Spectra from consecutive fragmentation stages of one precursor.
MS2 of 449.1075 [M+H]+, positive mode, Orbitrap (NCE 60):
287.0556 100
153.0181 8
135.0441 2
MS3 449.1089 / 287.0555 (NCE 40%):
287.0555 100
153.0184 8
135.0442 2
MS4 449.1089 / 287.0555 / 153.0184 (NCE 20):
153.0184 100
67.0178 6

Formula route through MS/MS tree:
C21H21O11+, minus C6H10O5 gives C15H11O6+
Q: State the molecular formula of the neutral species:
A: C21H20O11
Q: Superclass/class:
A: Flavonoids / Flavonoid glycosides
Q: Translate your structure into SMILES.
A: O=c1cc(-c2ccc(OC3OC(CO)C(O)C(O)C3O)c(O)c2)oc2cc(O)cc(O)c12
Q: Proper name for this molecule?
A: luteolin-4'-o-glucoside
